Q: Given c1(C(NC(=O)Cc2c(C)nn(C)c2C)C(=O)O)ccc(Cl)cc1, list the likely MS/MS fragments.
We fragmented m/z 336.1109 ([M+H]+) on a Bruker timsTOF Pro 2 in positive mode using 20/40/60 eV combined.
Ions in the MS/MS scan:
77.039 (5); 82.065 (8); 113.015 (3); 123.092 (100); 125.016 (9); 141.010 (4); 151.087 (5); 168.114 (6); 169.098 (4); 336.111 (62)
CCS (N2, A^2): 185.2
